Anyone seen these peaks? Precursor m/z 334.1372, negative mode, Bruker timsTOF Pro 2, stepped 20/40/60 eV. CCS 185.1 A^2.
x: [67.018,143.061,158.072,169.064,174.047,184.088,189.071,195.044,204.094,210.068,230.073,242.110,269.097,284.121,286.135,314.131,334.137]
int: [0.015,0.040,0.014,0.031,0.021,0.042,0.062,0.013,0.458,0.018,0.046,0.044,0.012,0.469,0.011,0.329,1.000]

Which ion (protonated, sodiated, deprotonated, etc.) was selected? [M-H]-. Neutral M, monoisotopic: 335.1445. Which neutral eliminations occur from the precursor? FH (hydrogen fluoride) to 314.131. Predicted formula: C17H19F2N3O2. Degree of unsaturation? 9. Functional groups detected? amide, benzene ring, pyrazole, aryl fluoride. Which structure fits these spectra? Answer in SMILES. Cc1cc(C)n(-c2ccc(NC(=O)C3(F)CCOCC3)cc2F)n1.
